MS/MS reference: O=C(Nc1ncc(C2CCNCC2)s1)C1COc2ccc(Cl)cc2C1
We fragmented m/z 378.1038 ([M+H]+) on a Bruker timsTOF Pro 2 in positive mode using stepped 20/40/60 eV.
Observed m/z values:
<378.1048, 100>
<108.0813, 27>
<184.0908, 25>
<139.0316, 9>
<103.0547, 8>
<167.0264, 8>
<167.0644, 7>
<82.0659, 5>
<132.0573, 4>
<84.0815, 4>
<91.0545, 3>
<142.0690, 3>
<96.0812, 2>
<101.0173, 2>
